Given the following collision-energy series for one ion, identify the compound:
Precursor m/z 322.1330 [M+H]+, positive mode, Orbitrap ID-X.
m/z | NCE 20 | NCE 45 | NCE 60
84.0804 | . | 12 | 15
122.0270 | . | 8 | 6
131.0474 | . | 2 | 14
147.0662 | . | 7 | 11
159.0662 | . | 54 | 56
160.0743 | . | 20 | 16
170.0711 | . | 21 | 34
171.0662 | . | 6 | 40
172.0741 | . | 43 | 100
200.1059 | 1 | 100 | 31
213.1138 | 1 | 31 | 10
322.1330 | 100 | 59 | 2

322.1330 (C14H20N5O2S+) is most intense at low collision energy but is overtaken by 172.0741 (C9H8N4+) at high collision energy.
Identify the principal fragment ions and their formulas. 213.1138 C12H13N4+, 172.0741 C9H8N4+, 171.0662 C9H7N4+, 170.0711 C10H8N3+, 160.0743 C8H8N4+, 159.0662 C8H7N4+, 147.0662 C7H7N4+, 131.0474 C7H5N3+
What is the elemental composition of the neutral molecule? C14H19N5O2S
Give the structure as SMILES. CN(C1CCCN(c2ncnc3cnccc23)C1)S(C)(=O)=O
